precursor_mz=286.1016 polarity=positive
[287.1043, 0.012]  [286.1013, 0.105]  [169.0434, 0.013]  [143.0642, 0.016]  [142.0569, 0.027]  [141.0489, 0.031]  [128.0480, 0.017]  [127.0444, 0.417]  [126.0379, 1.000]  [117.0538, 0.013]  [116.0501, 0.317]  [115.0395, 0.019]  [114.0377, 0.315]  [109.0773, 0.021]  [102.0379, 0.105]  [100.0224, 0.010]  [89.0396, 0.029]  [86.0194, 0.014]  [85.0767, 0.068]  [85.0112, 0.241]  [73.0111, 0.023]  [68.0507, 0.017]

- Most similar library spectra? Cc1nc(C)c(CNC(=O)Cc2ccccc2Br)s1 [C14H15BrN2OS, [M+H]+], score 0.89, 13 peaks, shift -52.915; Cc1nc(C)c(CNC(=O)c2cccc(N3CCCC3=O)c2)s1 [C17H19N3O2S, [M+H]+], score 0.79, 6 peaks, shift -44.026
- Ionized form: [M+H]+
- Monoisotopic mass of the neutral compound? 285.0936
- Which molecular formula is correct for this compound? C15H15N3OS
- Any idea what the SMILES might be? Cc1nc(C)c(CNC(=O)Cc2ccc(C#N)cc2)s1
- Instrument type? Bruker timsTOF Pro 2
- CE: 40 eV
- CCS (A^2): 170.1
